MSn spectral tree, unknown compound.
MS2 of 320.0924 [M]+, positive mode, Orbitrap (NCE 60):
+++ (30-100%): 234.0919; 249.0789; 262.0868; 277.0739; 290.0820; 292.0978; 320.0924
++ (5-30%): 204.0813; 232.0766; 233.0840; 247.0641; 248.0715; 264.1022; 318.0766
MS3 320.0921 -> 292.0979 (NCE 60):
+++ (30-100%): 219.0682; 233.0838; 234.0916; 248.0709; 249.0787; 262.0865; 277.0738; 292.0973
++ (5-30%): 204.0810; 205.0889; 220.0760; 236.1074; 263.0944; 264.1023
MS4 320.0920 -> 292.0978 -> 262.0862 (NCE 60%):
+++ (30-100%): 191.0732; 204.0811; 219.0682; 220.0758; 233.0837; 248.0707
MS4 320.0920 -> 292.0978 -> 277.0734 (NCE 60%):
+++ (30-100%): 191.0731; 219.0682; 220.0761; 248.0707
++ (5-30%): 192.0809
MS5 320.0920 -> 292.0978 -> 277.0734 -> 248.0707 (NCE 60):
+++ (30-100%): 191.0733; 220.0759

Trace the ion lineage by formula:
C19H14NO4+ -(CO)-> C18H14NO3+ -(CH2O)-> C17H12NO2+
C19H14NO4+ -(CO)-> C18H14NO3+ -(CH3)-> C17H11NO3+ -(CHO)-> C16H10NO2+
FORMULA: C19H14NO4+
NP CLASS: Alkaloids > Tyrosine alkaloids
SMILES: C1Oc2cc3c(cc2O1)-c1cc2ccc4c(c2c[n+]1CC3)OCO4
NAME: Coptisine
MAIN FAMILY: Papaveraceae
